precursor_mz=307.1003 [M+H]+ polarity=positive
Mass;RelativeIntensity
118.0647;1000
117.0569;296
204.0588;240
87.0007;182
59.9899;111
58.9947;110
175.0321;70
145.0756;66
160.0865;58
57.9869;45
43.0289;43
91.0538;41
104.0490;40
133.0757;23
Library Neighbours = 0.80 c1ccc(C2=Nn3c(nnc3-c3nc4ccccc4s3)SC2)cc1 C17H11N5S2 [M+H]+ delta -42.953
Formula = C17H14N4S
Precursor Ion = C17H15N4S+
Fragments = 204.0588 C10H10N3S+, 175.0321 C9H7N2S+, 160.0865 C9H10N3+, 118.0647 C8H8N+, 117.0569 C8H7N+
Rdbe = 13
Smiles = Cc1cccc(-c2nc3n(n2)N=C(c2ccccc2)CS3)c1
Instrument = Orbitrap ID-X
Collision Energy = 60% (normalized)
